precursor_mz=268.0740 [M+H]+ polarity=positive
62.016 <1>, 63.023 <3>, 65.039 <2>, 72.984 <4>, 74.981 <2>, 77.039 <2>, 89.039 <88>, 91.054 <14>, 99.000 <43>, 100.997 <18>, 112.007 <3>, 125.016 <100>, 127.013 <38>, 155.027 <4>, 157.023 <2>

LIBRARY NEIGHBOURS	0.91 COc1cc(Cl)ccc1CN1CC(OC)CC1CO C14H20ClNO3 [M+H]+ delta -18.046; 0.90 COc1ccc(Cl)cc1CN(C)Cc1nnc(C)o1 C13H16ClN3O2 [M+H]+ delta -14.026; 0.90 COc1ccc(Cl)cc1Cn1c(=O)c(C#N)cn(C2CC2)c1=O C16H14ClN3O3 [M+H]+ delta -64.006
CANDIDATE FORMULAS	C13H14ClNO3 (+1.9 ppm), C11H11ClFN5 (-7.4 ppm), C6H11ClFN7O2 (+7.7 ppm); 27 CHNOPSFCl formulas within 10 ppm
FORMULA	C13H14ClNO3
FRAGMENTS	155.027 C8H8ClO+, 125.016 C7H6Cl+, 99.000 C5H4Cl+, 91.054 C7H7+, 89.039 C7H5+
DIAGNOSTIC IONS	125.016 = chlorobenzyl; 91.054 = benzyl/tropylium; 77.039 = phenyl
GROUPS	imide, methoxy, benzene ring, aryl chloride
NAME	1-[(2-chloro-6-methoxyphenyl)methyl]-3-methylpyrrolidine-2,5-dione
SMILES	COc1cccc(Cl)c1CN1C(=O)CC(C)C1=O
INSTRUMENT	Bruker timsTOF Pro 2
COLLISION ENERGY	60 eV
CCS	151.5
